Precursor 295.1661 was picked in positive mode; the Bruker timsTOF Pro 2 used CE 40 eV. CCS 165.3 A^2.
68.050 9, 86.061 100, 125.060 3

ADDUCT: [M+H]+
CANDIDATE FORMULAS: C8H22N8O2S (+0.6 ppm), C13H27O5P (-2.7 ppm), C15H22N2O4 (+2.9 ppm), C14H27ClO4 (-3.3 ppm); 22 CHNOPSFCl formulas within 10 ppm
FORMULA: C15H22N2O4
GROUPS: amide, alcohol, methoxy, secondary amine, benzene ring, pyrrolidine
SMILES: c1ccc(OC(C)CNC(=O)C2CC(O)CN2)cc1OC
